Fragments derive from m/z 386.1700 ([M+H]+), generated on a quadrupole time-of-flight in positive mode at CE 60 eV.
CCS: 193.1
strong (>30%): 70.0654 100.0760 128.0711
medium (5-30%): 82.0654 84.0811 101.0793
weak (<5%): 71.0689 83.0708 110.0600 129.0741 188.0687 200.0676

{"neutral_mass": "385.1613", "formula": "C18H22F3N3O3", "smiles": "O=C(O)C1CCCN1CC(=O)N1CCN(c2cccc(C(F)(F)F)c2)CC1", "name": "(2R)-1-(2-oxo-2-{4-[3-(trifluoromethyl)phenyl]piperazin-1-yl}ethyl)pyrrolidine-2-carboxylic acid"}
